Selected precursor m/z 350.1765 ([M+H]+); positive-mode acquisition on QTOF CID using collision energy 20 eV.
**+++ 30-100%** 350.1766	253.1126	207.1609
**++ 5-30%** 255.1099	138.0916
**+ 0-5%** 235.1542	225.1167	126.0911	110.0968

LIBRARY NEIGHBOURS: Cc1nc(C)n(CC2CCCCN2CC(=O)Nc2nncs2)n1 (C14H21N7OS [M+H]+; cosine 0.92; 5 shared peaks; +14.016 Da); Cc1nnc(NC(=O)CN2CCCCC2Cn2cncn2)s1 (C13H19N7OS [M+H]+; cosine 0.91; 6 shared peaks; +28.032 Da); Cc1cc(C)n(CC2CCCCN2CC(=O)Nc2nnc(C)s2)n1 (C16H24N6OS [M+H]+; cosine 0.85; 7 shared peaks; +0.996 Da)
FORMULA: C15H23N7OS
PRECURSOR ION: C15H24N7OS+
FRAGMENTS: 253.1126 C11H17N4OS+, 225.1167 C10H17N4S+, 207.1609 C11H19N4+, 138.0916 C8H12NO+, 110.0968 C7H12N+
RDBE: 8
GROUPS: amide, tertiary amine, piperidine
SMILES: Cc1nc(C)n(CC2CCCCN2CC(=O)Nc2nnc(C)s2)n1
